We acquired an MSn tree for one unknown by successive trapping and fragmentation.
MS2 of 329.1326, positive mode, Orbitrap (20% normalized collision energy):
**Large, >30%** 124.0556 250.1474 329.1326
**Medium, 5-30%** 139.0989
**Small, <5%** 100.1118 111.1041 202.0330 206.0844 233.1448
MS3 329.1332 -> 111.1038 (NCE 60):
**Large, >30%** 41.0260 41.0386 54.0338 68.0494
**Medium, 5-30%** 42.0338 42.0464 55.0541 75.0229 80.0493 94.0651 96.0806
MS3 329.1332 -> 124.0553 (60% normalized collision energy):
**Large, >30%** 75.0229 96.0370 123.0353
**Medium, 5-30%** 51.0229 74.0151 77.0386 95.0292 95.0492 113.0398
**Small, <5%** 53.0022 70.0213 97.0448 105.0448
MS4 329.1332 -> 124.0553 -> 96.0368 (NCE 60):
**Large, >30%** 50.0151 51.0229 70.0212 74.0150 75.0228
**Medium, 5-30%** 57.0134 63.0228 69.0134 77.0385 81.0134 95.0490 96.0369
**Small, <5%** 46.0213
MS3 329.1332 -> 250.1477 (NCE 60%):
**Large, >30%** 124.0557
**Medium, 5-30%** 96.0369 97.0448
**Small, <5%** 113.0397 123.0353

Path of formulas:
C15H22FN2O3S+ -(C8H9FNO3S)-> C7H13N+
C15H22FN2O3S+ -(C8H15NO3S)-> C7H7FN+ -(CH2N)-> C6H5F+
C15H22FN2O3S+ -(CH3O2S)-> C14H19FN2O+
Note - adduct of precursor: [M+H]+. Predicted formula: C15H21FN2O3S. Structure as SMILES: CS(=O)(=O)N(CC(=O)N1CCC(C)CC1)c1cccc(F)c1.
